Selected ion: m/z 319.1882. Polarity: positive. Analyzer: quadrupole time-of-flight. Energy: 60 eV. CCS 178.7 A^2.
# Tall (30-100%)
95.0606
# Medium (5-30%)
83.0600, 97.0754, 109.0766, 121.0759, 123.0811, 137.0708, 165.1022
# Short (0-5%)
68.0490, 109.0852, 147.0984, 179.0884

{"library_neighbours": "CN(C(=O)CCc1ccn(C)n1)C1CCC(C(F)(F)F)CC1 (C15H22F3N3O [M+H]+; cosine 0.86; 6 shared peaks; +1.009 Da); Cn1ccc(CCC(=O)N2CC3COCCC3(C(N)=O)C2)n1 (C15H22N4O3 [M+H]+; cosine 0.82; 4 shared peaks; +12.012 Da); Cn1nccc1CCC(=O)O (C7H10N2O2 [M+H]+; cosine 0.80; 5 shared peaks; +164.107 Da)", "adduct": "[M+H]+", "formula": "C15H22N6O2", "fragments": "137.0708 C7H9N2O+, 109.0766 C6H9N2+, 95.0606 C5H7N2+", "smiles": "Cc1n[nH]cc1CNC(=O)NC1CCCOC1c1cnn(C)c1"}
